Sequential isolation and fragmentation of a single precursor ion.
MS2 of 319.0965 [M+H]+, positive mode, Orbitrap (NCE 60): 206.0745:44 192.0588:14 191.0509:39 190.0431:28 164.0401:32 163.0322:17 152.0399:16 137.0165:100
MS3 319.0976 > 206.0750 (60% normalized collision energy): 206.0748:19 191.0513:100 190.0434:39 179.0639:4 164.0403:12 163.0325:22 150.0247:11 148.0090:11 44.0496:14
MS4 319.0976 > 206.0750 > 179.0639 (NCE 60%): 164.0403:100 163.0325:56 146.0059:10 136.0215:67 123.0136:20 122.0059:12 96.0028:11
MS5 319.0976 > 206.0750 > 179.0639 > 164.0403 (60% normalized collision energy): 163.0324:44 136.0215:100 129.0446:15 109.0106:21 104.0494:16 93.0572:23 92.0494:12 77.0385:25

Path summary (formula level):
C13H15N6O2S+ -(C3H3N3O2)-> C10H12N3S+ -(CHN)-> C9H11N2S+ -(CH3)-> C8H8N2S+
Question: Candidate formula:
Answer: C13H14N6O2S
Question: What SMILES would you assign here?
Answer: CCc1cc2c(NCCn3cc(C(=O)O)nn3)ncnc2s1
